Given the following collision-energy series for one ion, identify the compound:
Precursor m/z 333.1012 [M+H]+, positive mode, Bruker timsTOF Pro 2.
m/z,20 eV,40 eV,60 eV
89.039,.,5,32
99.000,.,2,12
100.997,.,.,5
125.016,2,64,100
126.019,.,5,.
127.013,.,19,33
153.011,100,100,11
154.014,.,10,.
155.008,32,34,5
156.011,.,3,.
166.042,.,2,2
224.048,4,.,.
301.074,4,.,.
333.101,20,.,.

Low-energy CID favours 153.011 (C8H6ClO+), whereas high-energy CID favours 125.016 (C7H6Cl+).
Deduce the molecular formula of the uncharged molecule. C17H17ClN2O3
Any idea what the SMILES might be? COC(=O)CN(C(=O)c1cc(C)cc(Cl)c1)c1cccc(C)n1
